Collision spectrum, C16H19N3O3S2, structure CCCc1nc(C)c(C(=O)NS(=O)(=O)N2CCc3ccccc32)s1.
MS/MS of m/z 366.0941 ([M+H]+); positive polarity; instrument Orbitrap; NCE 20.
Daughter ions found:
above 30% of base peak: 120.081 / 167.064 / 265.032. 5-30%: 366.094 / 168.048 / 182.027 / 185.075. below 5%: 134.060 / 118.065 / 247.021.
